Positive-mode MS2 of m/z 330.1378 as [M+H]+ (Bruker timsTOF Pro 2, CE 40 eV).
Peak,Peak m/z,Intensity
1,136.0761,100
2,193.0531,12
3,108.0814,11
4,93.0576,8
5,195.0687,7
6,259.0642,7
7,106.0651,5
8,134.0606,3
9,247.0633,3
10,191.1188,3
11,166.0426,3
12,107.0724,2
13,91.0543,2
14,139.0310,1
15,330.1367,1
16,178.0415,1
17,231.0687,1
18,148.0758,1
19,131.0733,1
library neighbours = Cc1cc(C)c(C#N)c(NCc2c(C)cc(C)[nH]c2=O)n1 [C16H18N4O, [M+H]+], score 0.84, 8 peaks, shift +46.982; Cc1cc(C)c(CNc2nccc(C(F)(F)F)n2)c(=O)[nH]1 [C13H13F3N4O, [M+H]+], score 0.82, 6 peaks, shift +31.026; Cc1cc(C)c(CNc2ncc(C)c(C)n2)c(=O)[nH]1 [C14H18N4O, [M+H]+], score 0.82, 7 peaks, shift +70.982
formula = C18H20ClN3O
smiles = CCc1cncc(C(=O)N2CCNC(c3ccc(Cl)cc3)C2)c1
